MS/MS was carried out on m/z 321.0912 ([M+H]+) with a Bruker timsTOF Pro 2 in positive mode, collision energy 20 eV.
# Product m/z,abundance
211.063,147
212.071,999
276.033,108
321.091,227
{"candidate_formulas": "C23H12O2 (+0.6 ppm), C15H16N2O4S (+2.6 ppm), C14H21ClO4S (-3.1 ppm), C15H17ClN4S (-7.3 ppm); 79 CHNOPSFCl formulas within 10 ppm", "formula": "C15H16N2O4S", "neutral_losses": "C2H7N (dimethylamine or ethylamine) to 276.033", "name": "N-ethyl-1-(furan-2-carbonyl)-2,3-dihydro-1H-indole-6-sulfonamide", "smiles": "CCNS(=O)(=O)c1ccc2c(c1)N(C(=O)c1ccco1)CC2"}
